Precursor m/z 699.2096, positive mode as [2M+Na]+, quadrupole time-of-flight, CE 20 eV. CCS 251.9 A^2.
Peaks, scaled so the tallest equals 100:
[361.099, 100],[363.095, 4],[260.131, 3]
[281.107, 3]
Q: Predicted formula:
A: C16H19FN2O3S
